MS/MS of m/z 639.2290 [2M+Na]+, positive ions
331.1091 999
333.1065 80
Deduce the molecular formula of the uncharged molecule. C15H20N2O3S. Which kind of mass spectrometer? Bruker timsTOF Pro 2. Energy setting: 20 eV. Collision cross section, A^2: 238.5.
